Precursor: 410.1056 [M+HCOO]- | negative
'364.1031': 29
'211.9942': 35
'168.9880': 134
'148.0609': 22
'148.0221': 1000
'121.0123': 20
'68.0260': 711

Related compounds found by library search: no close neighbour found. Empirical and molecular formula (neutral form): C16H20ClN5OS. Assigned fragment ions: 211.9942 C9H7ClNOS-; 168.9880 C8H6ClS-; 148.0221 C8H6NS-; 68.0260 C2H2N3-. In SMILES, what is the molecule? O=C(NC1CCCc2sc(Cl)cc21)N1CCCC(n2cncn2)C1. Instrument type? Bruker timsTOF Pro 2. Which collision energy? 40 eV. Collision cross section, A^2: 194.3.
